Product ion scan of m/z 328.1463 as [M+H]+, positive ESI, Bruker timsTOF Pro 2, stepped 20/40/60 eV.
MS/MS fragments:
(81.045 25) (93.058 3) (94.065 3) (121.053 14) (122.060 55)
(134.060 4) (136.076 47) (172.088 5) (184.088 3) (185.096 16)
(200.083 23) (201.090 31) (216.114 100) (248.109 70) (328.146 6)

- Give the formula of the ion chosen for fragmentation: C18H19FN3O2+
- What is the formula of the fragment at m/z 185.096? C13H13O+
- From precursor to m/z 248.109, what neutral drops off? C4H4N2
- What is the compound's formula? C18H18FN3O2
- How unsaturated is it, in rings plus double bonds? 11
- Anyone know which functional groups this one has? methoxy, aniline nitrogen, benzene ring, imidazole, aryl fluoride
- Translate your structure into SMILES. COc1ccc(COc2cccc(F)c2)cc1NCc1ncc[nH]1
